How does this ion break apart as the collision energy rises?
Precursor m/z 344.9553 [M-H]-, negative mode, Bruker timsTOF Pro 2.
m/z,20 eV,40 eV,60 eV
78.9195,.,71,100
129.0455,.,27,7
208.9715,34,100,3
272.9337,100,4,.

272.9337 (C8H6BrN2O2S-) is most intense at low collision energy but is overtaken by 78.9195 (Br-) at high collision energy.
1. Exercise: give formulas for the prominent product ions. 272.9337 C8H6BrN2O2S-, 78.9195 Br-
2. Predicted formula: C11H11BrN2O4S
3. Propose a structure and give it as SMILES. CN(CCC(=O)O)S(=O)(=O)c1ccc(C#N)c(Br)c1
